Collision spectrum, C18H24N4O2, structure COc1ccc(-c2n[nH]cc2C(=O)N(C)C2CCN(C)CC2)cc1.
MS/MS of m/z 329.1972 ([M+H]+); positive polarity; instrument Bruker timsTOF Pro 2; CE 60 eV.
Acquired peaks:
70.065 83 C4H8N+
77.039 155 C6H5+
98.097 371 C6H12N+
102.047 81
103.042 81
107.049 54 C7H7O+
108.057 57 C5H6N3+
119.050 75
130.053 104 C8H6N2+
131.037 69
145.065 113
146.061 999
158.049 696 C9H6N2O+
174.055 711
186.043 294 C10H6N2O2+
201.066 499 C11H9N2O2+
